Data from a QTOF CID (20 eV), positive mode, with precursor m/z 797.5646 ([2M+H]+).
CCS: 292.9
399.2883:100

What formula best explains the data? C22H34N6O
Exercise: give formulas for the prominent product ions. 399.2883 C22H35N6O+
How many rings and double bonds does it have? 9
